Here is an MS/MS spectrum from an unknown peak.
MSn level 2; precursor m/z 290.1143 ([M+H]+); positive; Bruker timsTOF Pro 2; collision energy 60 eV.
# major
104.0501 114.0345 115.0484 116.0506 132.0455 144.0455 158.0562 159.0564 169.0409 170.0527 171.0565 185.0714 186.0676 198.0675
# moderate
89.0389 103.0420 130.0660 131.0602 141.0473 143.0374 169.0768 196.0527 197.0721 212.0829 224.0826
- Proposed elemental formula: C14H15N3O4
- In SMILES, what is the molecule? OC(CO)(CO)CNc1ncnc2c1oc1ccccc12
